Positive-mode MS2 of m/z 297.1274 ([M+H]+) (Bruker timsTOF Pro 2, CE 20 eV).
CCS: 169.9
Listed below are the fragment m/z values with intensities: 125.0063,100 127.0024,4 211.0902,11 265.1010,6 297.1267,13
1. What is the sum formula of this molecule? C14H20N2O3S
2. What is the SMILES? COCCC(=O)N1CCN(C(=O)c2cscc2C)CC1
3. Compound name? 3-methoxy-1-[4-(4-methylthiophene-3-carbonyl)piperazin-1-yl]propan-1-one
